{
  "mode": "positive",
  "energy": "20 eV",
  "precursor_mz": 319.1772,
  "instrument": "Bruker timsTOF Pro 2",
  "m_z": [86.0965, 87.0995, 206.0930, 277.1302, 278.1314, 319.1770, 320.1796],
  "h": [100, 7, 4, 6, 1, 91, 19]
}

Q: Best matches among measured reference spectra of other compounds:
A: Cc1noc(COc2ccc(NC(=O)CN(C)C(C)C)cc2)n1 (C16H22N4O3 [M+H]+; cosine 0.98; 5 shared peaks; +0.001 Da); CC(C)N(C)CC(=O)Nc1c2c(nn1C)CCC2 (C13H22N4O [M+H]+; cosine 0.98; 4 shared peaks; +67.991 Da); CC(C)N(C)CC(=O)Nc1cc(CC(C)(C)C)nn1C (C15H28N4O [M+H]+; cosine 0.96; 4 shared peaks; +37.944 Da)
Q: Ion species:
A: [M+H]+
Q: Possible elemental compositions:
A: C11H25F3N4OS (-0.6 ppm), C16H22N4O3 (+2.3 ppm), C15H27ClN2O3 (-3.4 ppm), C13H26ClF3N2O (+4.2 ppm), C13H26N4O3S (-8.3 ppm); 24 CHNOPSFCl formulas within 10 ppm
Q: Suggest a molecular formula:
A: C16H22N4O3
Q: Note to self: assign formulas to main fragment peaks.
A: 277.1302 C13H17N4O3+, 206.0930 C10H12N3O2+, 86.0965 C5H12N+
Q: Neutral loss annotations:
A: C3H6 (propene) to 277.1302
Q: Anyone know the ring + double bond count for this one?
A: 8
Q: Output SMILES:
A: Cc1nc(COc2ccc(NC(=O)CN(C)C(C)C)cc2)no1
